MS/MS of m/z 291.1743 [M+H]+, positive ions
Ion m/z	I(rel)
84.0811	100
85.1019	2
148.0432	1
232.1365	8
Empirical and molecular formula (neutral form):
C13H26N2O3S
What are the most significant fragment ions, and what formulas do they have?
232.1365 C11H22NO2S+, 84.0811 C5H10N+
Which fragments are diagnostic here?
84.0811 = tetrahydropyridinium (piperidine type)
Tentative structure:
CNC(=O)C1CCCCN1S(=O)(=O)CCC(C)(C)C
Which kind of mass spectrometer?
Bruker timsTOF Pro 2
Which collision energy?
40 eV
CCS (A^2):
170.3
